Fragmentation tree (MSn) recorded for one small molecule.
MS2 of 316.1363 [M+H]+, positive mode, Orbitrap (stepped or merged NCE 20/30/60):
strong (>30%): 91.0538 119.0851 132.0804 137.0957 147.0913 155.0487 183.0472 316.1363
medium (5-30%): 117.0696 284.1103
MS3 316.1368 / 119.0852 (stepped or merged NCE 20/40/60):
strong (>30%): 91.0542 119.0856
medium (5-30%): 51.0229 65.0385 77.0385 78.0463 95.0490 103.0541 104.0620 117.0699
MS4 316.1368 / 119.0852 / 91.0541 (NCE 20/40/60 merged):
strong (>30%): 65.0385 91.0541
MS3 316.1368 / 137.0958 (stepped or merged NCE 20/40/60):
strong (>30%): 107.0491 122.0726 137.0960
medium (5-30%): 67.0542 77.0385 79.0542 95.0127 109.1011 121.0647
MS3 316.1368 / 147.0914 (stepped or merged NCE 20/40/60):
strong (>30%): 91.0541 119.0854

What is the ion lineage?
C18H22NO2S+, minus C9H11NO2S gives C9H11+, minus C2H4 gives C7H7+
- Based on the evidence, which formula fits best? C18H21NO2S
- Canonical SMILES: Cc1ccc(S(=O)(=O)N2CCc3ccccc3C2)c(C)c1C
